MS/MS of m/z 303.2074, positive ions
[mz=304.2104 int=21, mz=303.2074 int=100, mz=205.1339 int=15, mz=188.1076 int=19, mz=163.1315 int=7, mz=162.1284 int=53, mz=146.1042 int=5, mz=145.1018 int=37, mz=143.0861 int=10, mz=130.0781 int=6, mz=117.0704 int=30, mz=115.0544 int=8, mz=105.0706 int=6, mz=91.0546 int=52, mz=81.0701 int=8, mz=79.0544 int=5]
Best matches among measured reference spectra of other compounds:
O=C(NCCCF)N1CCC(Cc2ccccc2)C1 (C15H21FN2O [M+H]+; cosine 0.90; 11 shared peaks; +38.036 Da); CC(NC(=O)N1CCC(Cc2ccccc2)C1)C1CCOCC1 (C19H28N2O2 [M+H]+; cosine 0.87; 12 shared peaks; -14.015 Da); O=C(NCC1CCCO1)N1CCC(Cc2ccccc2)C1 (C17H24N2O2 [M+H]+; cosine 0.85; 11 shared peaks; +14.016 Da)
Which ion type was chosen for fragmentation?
[M+H]+
Formulas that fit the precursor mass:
C11H26N8S (0.0 ppm), C15H27FN2O3 (-1.5 ppm), C18H26N2O2 (+2.3 ppm), C8H24F2N8O2 (+3.6 ppm), C13H24F2N6 (-9.7 ppm); 11 CHNOPSFCl formulas within 10 ppm
Based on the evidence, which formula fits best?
C18H26N2O2
MS2 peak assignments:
188.1076 C12H14NO+, 162.1284 C11H16N+, 145.1018 C11H13+, 117.0704 C9H9+, 91.0546 C7H7+
Interpret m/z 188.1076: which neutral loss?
C6H13NO
Signature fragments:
91.0546 = benzyl/tropylium
What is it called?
3-benzyl-N-[(1r,4r)-4-hydroxycyclohexyl]pyrrolidine-1-carboxamide
Proposed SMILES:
O=C(NC1CCC(O)CC1)N1CCC(Cc2ccccc2)C1
Instrument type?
Bruker timsTOF Pro 2
Which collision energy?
stepped 20/40/60 eV
Collision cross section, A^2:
178.8
